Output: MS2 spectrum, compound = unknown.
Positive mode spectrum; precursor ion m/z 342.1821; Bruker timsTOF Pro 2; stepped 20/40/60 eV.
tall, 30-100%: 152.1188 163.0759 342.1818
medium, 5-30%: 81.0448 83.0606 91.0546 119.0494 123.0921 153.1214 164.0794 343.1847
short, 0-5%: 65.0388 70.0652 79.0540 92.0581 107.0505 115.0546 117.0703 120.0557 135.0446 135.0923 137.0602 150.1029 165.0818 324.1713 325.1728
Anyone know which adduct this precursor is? [M+H]+. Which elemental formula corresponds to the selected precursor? C19H24N3O3+. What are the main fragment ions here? 163.0759 C10H11O2+; 152.1188 C8H14N3+; 123.0921 C7H11N2+; 119.0494 C8H7O+; 91.0546 C7H7+. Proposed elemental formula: C19H23N3O3. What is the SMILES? CC(C(=O)N1CCCC(c2ccn[nH]2)C1)c1ccc2c(c1)OCCO2. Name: 2-(2,3-dihydro-1,4-benzodioxin-6-yl)-1-[3-(1H-pyrazol-5-yl)piperidin-1-yl]propan-1-one.
